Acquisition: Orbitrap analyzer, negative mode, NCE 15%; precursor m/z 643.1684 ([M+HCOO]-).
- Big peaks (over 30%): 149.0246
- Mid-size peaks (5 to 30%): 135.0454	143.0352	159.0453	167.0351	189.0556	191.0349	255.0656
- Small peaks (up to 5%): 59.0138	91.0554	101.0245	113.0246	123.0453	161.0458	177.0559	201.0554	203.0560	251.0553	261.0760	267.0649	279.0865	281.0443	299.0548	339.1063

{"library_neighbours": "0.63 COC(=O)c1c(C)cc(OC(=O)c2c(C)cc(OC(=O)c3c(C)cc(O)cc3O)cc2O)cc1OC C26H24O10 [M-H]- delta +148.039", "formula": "C30H30O13", "smiles": "O=C1C=CC(O)(CC(=O)OCC2OC(OC(=O)CC3(O)C=CC(=O)C=C3)C(OC(=O)Cc3ccccc3)C(O)C2O)C=C1", "name": "Jacaglabroside b", "reported_from": "Jacaranda glabra"}
